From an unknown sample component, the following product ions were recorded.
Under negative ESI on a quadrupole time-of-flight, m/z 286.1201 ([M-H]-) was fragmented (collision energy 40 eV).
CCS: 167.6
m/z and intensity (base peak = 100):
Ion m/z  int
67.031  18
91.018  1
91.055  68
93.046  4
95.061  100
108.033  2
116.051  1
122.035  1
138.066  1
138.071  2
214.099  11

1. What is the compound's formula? C15H17N3O3
2. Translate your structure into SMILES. CCn1cc(C(=O)NCCc2cccc(C(=O)O)c2)cn1
3. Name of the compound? 3-{2-[(1-ethyl-1H-pyrazol-4-yl)formamido]ethyl}benzoic acid
